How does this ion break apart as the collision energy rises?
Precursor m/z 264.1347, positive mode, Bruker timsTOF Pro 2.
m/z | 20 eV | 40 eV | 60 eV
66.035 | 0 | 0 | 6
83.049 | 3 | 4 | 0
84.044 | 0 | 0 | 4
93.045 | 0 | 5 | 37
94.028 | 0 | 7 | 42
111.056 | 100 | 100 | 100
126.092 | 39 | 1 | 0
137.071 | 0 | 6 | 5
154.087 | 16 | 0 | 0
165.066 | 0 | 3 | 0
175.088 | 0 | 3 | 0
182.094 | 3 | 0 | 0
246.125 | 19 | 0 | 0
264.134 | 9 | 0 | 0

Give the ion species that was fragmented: [M+H]+
Assigned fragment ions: 246.125 C13H16N3O2+; 154.087 C8H12NO2+; 126.092 C7H12NO+; 111.056 C5H7N2O+; 94.028 C5H4NO+; 93.045 C5H5N2+
What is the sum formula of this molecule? C13H17N3O3
Name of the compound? 2-(cyclobutylformamido)-N-(3-hydroxypyridin-2-yl)propanamide
Annotated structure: CC(NC(=O)C1CCC1)C(=O)Nc1ncccc1O
